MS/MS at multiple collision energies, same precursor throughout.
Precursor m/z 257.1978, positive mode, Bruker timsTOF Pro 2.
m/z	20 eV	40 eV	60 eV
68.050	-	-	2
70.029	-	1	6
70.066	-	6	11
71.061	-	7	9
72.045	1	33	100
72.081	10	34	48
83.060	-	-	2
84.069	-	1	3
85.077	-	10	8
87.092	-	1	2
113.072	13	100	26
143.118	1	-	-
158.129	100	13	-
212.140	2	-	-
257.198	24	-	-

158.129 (C7H16N3O+) is most intense at low collision energy but is overtaken by 72.045 (C3H6NO+) at high collision energy.
ADDUCT: [M+H]+
FRAGMENTS: 158.129 C7H16N3O+, 113.072 C5H9N2O+, 85.077 C4H9N2+, 72.081 C4H10N+, 72.045 C3H6NO+, 70.066 C4H8N+
FORMULA: C12H24N4O2
SMILES: N1(C(=O)C(N)C(C)C)CCN(C(=O)N(C)C)CC1
